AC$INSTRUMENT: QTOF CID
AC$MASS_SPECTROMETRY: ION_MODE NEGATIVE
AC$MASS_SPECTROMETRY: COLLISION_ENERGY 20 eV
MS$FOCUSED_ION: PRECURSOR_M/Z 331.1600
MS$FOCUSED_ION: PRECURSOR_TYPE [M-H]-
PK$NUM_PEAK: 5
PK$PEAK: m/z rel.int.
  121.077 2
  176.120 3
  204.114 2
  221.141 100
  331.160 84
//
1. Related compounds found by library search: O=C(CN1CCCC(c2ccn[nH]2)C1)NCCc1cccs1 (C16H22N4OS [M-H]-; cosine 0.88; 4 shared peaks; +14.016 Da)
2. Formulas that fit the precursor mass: C17H24N4OS (+0.6 ppm), C12H27F2N2O4P (-1.1 ppm), C17H29FOS2 (+8.7 ppm); 36 CHNOPSFCl formulas within 10 ppm
3. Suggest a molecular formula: C17H24N4OS
4. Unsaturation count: 8
5. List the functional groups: amide, tertiary amine, piperidine, thiophene, pyrazole
6. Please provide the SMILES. CC(C(=O)NCCc1cccs1)N1CCCC(c2ccn[nH]2)C1
7. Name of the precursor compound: 2-[3-(1H-pyrazol-5-yl)piperidin-1-yl]-N-[2-(thiophen-2-yl)ethyl]propanamide
